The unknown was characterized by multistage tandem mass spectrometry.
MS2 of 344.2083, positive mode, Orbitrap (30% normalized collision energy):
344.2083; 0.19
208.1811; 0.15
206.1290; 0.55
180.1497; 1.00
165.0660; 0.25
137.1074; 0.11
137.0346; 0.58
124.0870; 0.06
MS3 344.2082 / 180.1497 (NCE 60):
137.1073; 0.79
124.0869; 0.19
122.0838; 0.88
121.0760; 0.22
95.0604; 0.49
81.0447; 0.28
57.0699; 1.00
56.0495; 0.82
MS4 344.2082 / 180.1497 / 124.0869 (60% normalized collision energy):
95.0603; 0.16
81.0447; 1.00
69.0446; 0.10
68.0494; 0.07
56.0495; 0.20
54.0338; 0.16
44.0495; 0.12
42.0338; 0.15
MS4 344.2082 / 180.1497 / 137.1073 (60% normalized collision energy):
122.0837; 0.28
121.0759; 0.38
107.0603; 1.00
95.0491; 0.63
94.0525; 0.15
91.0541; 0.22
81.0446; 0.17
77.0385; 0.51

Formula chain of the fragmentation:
C18H26N5O2+, minus C8H8N2O2 gives C10H18N3+, minus C4H8 gives C6H10N3+
C18H26N5O2+, minus C8H8N2O2 gives C10H18N3+, minus C2H5N gives C8H13N2+
Question: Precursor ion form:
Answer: [M+H]+
Question: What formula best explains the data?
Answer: C18H25N5O2
Question: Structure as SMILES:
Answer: CCOc1ncccc1NC(=O)N1CCn2nc(C(C)(C)C)cc2C1
